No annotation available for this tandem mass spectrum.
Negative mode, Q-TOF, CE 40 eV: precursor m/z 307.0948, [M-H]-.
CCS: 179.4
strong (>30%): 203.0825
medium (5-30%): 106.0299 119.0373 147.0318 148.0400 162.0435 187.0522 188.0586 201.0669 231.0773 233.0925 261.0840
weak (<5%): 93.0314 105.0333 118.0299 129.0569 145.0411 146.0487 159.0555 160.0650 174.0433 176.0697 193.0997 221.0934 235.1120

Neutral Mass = 308.1008
Precursor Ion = C14H15N2O6-
Fragments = 233.0925 C12H13N2O3-, 231.0773 C12H11N2O3-, 203.0825 C11H11N2O2-, 148.0400 C8H6NO2-, 106.0299 C6H4NO-
Formula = C14H16N2O6
Rdbe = 8
Groups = carboxylic acid; amide; lactam; methoxy; benzene ring
Name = 2-[N-(2-methoxyethyl)-1-(3-oxo-3,4-dihydro-2H-1,4-benzoxazin-6-yl)formamido]acetic acid
Smiles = COCCN(CC(=O)O)C(=O)c1ccc2c(c1)NC(=O)CO2
